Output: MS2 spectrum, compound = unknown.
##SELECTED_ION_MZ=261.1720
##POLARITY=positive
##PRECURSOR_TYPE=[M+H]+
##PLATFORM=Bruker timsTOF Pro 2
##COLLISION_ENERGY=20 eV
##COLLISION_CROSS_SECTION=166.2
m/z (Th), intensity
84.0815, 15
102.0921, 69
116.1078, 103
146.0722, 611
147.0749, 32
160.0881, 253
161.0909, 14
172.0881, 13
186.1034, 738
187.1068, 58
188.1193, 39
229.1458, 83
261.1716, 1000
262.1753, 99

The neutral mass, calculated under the [M+H]+ assumption, is 261.1720 - 1.0073 = 260.1647 Da.
10 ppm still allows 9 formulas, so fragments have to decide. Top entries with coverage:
C11H21FN4O2 -0.5 ppm, 90%
C12H25N2O2P -2.5 ppm, 90%
C14H20N4O +3.9 ppm, 90%
Tie-break: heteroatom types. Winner C14H20N4O (+3.9 ppm, RDBE 7); runner-up C11H21FN4O2 needs more element kinds.
Fragment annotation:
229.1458 C13H17N4+, loss of methanol (CH4O)
186.1034 C11H12N3+, loss of C3H9NO
160.0881 C9H10N3+, loss of C5H11NO
146.0722 C8H8N3+, loss of C6H13NO
116.1078 C6H14NO+, loss of C8H7N3
So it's COCCN1CCN(c2ccc(C#N)cn2)CC1C, which fits C14H20N4O.
